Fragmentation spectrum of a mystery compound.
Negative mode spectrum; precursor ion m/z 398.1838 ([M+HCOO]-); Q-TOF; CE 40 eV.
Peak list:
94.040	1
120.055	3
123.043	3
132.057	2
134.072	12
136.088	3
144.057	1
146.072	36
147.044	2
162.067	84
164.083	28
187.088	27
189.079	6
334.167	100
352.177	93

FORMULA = C19H23N5O2
SMILES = CCn1cc(C(=O)NCC2CC(c3nnc[nH]3)CC2O)c2ccccc21
